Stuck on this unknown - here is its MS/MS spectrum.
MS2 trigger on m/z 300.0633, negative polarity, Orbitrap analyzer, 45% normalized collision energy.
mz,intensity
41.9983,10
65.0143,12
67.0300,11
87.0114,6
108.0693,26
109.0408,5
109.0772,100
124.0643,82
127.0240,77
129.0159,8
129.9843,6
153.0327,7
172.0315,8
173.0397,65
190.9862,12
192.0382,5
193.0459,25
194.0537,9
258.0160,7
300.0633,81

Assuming [M-H]-, subtracting the adduct gives 300.0633 + 1.0073 = 301.0706 Da for the neutral.
We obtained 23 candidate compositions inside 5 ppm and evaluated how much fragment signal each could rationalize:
C7H8F5N7O -1.6 ppm, 74%
C12H13F2N3O2S +3.1 ppm, 98%
C12H16FN3OS2 -4.3 ppm, 84%
C12H13F2N3O2S explains m/z 129.9843 as C3H2N2O2S-, a fragment for which C12H16FN3OS2 has no subformula.
Final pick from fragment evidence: C12H13F2N3O2S, at +3.1 ppm, RDBE 7.
Product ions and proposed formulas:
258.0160 C9H6F2N3O2S-, loss of propene (C3H6)
190.9862 C6H3F2NO2S-, loss of C6H9N2
173.0397 C6H9N2O2S-, loss of C6H3F2N
109.0772 C6H9N2-, loss of C6H3F2NO2S
108.0693 C6H8N2-, loss of C6H4F2NO2S
67.0300 C3H3N2-, loss of C9H9F2NO2S
65.0143 C3HN2-, loss of C9H11F2NO2S
Here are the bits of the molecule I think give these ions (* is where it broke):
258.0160 *n1cnc(S(=O)(=O)Nc2ccc(F)c(F)c2)c1
190.9862 *S(=O)(=O)Nc1ccc(F)c(F)c1
173.0397 *S(=O)(=O)c1cn(C(C)C)cn1
109.0772 *c1cn(C(C)C)cn1
This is N-(3,4-difluorophenyl)-1-(propan-2-yl)-1H-imidazole-4-sulfonamide (C12H13F2N3O2S): CC(C)n1cnc(S(=O)(=O)Nc2ccc(F)c(F)c2)c1
